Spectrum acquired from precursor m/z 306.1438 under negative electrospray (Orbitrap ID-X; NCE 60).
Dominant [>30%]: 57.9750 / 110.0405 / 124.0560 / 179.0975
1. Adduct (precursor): [M-H]-
2. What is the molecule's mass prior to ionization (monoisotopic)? 307.1518
3. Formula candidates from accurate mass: C16H22FN3S (-2.5 ppm), C10H22ClN7O2 (-4.1 ppm), C16H19F2N3O (+4.7 ppm); 12 CHNOPSFCl formulas within 5 ppm
4. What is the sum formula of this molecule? C16H22FN3S
5. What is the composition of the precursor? C16H21FN3S-
6. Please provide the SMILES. Fc1ccc(N2CCN(C(=S)NC3CCCC3)CC2)cc1
